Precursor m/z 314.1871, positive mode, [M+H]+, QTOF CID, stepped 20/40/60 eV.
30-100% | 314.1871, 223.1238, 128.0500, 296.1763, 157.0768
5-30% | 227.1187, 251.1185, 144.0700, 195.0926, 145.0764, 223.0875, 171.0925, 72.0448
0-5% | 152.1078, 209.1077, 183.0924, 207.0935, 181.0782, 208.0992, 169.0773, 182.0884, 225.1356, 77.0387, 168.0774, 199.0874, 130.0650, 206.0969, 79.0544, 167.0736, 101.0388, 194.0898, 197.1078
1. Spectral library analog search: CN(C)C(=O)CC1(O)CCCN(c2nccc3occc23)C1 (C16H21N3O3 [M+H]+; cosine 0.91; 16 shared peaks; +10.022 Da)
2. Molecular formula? C18H23N3O2
3. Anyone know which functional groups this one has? amide; alcohol; benzene ring; pyridine; piperidine
4. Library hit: 2-[3-hydroxy-1-(quinolin-2-yl)piperidin-3-yl]-N,N-dimethylacetamide
5. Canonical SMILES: CN(C)C(=O)CC1(O)CCCN(c2ccc3ccccc3n2)C1
